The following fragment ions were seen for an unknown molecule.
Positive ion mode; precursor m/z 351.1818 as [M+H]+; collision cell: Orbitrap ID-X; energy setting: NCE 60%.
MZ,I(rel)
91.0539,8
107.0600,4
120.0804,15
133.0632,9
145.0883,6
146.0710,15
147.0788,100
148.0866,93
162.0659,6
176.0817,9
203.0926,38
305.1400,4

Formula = C20H22N4O2
Smiles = Cc1cc(C(=O)N2CCC(CO)(c3ccccc3)C2)c2c(C)[nH]nc2n1
